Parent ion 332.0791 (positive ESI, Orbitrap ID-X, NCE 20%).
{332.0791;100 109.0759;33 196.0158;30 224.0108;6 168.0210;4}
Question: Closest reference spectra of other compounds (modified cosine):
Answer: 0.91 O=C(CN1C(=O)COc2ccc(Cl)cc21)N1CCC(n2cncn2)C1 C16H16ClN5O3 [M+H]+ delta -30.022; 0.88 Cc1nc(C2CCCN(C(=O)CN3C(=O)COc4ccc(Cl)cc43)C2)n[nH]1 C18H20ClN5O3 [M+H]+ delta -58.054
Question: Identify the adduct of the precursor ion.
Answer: [M+H]+
Question: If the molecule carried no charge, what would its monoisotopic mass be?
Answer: 331.0724
Question: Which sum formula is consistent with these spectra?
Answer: C16H14ClN3O3
Question: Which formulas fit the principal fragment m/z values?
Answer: 224.0108 C10H7ClNO3+; 196.0158 C9H7ClNO2+; 168.0210 C8H7ClNO+; 109.0759 C6H9N2+
Question: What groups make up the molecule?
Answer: amide; lactam; benzene ring; pyridine; aryl chloride
Question: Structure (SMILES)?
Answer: Cc1ccncc1NC(=O)CN1C(=O)COc2ccc(Cl)cc21
Question: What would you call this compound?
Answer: 2-(6-chloro-3-oxo-2,3-dihydro-4H-1,4-benzoxazin-4-yl)-N-(4-methylpyridin-3-yl)acetamide
